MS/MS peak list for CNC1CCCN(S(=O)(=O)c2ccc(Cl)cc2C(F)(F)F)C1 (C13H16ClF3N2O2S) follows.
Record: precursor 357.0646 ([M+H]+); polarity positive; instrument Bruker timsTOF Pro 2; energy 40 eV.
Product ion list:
strong (>30%): 175.984 178.988 [C7H3ClF3+] 242.949 [C7H3ClF3O2S+] 251.970 [C8H5ClF2NO2S+] 326.023 [C12H12ClF3NO2S+]
Ion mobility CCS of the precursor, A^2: 170.8
